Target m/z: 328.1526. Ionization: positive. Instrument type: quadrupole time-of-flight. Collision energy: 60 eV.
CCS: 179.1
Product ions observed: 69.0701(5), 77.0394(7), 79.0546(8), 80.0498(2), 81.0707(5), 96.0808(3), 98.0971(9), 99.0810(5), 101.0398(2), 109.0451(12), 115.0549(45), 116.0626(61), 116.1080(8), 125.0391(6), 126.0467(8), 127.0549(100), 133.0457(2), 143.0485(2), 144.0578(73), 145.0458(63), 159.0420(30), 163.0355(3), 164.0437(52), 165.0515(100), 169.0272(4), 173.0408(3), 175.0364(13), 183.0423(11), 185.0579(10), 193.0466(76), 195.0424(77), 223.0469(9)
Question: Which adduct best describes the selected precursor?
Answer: [M+H]+
Question: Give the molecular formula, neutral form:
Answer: C17H20F3NO2
Question: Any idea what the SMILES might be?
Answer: O=C(C1CC1c1ccc(C(F)(F)F)cc1)N1CCC(CCO)C1
